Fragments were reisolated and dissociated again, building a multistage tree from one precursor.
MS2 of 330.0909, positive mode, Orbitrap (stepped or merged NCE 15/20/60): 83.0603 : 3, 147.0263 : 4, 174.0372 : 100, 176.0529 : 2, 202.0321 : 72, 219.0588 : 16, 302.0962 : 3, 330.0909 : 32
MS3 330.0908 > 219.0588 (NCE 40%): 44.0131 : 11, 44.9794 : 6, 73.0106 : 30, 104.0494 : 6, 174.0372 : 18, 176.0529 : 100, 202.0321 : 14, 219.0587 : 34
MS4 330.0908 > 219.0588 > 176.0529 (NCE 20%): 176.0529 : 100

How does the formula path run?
C16H16N3O3S+ -(C5H5NO2)-> C11H11N2OS+ -(CHNO)-> C10H10NS+
Q: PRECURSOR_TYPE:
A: [M+H]+
Q: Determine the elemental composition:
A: C16H15N3O3S
Q: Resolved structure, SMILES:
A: Cc1csc(-c2cccc(C(=O)NC3CCC(=O)NC3=O)c2)n1
